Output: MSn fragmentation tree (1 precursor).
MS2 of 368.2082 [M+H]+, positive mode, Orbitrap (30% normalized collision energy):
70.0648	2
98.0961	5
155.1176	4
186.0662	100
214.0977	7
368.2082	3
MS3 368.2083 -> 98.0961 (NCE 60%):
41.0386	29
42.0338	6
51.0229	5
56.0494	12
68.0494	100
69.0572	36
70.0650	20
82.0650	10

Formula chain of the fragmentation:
C20H26N5O2+ -(C14H14N4O2)-> C6H12N+
Formula: C20H25N5O2
Smiles: n1cc(C(=O)NC2CCN(C(=O)C3CC3)CC2C)c(C)n1-c1ccncc1
